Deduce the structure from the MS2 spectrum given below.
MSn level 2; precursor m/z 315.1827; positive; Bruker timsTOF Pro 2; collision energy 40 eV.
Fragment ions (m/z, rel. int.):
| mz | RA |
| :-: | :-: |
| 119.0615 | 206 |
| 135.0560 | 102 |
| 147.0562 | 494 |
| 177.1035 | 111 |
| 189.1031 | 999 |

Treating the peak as [M+H]+ leaves a neutral of 315.1827 - 1.0073 = 314.1754 Da.
26 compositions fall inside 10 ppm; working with C17H22N4O2 (+3.7 ppm; RDBE 9).
Assigned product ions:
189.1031 C11H13N2O+, loss of C6H10N2O
177.1035 C10H13N2O+, loss of C7H10N2O
147.0562 C8H7N2O+, loss of C9H16N2O
135.0560 C7H7N2O+, loss of C10H16N2O
119.0615 C7H7N2+, loss of C10H16N2O2
Fragment-to-structure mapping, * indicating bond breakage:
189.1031 *Cn1c(=O)n(CCC)c2ccccc21
177.1035 *n1c(=O)n(CCC)c2ccccc21
135.0560 *n1c(=O)n(*)c2ccccc21
Best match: CCCn1c(=O)n(Cc2nc(C(C)(C)C)no2)c2ccccc21 [C17H22N4O2]
